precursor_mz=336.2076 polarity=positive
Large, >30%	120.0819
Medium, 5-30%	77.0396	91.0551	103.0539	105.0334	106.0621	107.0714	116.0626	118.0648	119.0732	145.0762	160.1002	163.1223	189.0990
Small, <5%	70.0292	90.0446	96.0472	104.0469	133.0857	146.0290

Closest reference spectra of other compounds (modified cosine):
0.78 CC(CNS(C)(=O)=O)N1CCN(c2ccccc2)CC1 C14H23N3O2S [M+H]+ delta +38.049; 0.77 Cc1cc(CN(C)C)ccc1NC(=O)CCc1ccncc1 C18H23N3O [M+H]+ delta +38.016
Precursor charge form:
[M+H]+
Anyone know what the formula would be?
C21H25N3O
Formula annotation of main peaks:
145.0762 C9H9N2+, 120.0819 C8H10N+, 118.0648 C8H8N+, 116.0626 C9H8+, 107.0714 C7H9N+, 103.0539 C8H7+, 91.0551 C7H7+, 77.0396 C6H5+
Motif-indicating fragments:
77.0396 = phenyl
What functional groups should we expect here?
aniline nitrogen, urea, benzene ring, piperazine
Structural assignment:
c1ccccc1N1CCN(C(=O)NCC2(c3ccccc3)CC2)CC1
Which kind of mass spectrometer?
Bruker timsTOF Pro 2
Which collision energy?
60 eV
Collision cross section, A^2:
188.1
